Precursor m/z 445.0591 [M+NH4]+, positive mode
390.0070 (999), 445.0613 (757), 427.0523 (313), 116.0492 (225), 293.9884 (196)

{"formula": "C16H13BrF3N5O", "smiles": "N#CCNC(=O)c1nn2c(c1Br)NC(c1ccccc1)CC2C(F)(F)F", "name": "3-bromo-N-(cyanomethyl)-5-phenyl-7-(trifluoromethyl)-4,5,6,7-tetrahydropyrazolo[1,5-a]pyrimidine-2-carboxamide", "instrument": "Orbitrap ID-X", "collision_energy": "merged NCE 20/30/60"}
